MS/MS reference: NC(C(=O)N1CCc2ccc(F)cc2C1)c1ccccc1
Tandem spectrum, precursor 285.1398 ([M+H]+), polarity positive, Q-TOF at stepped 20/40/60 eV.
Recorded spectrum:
{"mz": [240.1188, 150.0723, 106.0662, 91.0555, 123.0614, 135.0488, 79.0555, 152.0879, 133.0459, 268.1142, 135.0611, 148.0568, 115.0552, 285.1407, 118.0661, 77.0401],
 "height": [999, 829, 333, 238, 95, 93, 72, 71, 62, 59, 50, 43, 41, 34, 30, 28]}
